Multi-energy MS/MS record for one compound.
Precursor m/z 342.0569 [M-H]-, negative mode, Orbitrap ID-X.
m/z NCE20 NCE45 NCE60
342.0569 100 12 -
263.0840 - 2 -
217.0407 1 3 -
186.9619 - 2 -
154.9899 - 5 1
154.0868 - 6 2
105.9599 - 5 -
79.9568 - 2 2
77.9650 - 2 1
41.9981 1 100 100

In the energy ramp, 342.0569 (C15H17ClNO4S-) starts as the base peak and 41.9981 (CNO-) ends as it.
Annotated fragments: 41.9981 CNO-. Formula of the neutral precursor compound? C15H18ClNO4S. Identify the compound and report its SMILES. CC1(C(=O)NS(=O)(=O)Cc2cccc(Cl)c2)CC2CCC1O2.
